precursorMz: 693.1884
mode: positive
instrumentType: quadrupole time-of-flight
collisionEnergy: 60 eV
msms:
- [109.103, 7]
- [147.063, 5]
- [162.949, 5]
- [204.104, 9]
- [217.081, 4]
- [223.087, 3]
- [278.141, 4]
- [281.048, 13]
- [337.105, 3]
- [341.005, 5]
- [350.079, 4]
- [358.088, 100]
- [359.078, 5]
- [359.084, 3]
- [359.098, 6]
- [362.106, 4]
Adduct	[2M+Na]+
Formula	C17H18FNO3S
Fragments	358.088 C17H18FNNaO3S+, 109.103 C8H13+
Smiles	COc1ccccc1C1CCN(S(=O)(=O)c2ccccc2F)C1
